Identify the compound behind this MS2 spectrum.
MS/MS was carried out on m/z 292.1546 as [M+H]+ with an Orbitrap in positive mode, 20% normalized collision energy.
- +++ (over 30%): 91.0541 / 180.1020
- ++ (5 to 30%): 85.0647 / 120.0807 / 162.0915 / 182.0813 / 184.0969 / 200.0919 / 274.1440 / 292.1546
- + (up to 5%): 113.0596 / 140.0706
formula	C16H21NO4
smiles	O=C(O)CCN(Cc1ccccc1)C(=O)C1CCOCC1
